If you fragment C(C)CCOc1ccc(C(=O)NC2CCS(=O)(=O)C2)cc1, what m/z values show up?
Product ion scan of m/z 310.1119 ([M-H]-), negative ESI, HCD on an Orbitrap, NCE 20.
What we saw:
63.9618 ... 209 <O2S->; 64.9697 ... 22 <HO2S->; 74.9904 ... 28 <C2H3OS->; 78.9853 ... 255 <CH3O2S->; 192.1020 ... 323 <C11H14NO2->; 218.1179 ... 22 <C13H16NO2->; 234.1125 ... 86; 246.1489 ... 49 <C15H20NO2->; 310.1108 ... 1000 <C15H20NO4S->
